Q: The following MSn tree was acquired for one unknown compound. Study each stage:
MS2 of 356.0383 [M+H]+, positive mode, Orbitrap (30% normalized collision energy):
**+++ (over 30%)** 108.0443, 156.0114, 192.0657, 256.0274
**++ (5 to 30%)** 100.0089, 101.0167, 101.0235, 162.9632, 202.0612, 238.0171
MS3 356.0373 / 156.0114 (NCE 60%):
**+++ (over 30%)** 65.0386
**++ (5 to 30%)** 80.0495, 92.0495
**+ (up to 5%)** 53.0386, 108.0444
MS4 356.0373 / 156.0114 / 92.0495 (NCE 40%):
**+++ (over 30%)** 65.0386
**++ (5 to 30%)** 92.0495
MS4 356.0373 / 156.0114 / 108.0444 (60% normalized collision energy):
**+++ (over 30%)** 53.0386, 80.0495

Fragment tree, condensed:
C13H14N3O5S2+, minus C7H8N2O3S gives C6H6NO2S+, minus O2S gives C6H6N+
C13H14N3O5S2+, minus C7H8N2O3S gives C6H6NO2S+, minus OS gives C6H6NO+
Formula	C13H13N3O5S2
Class	Benzenesulfonamides
Smiles	c1cc(NC(=O)CCC(=O)O)ccc1S(=O)(=O)Nc1nccs1
Name	succinylsulfathiazole
